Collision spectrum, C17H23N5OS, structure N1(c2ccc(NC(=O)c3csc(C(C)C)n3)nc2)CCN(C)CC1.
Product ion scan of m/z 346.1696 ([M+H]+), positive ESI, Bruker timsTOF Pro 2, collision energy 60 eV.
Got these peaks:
strong (>30%): 154.033
medium (5-30%): 70.066 83.990 119.061 126.037 134.071 162.067
weak (<5%): 84.974
Collision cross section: 199.5
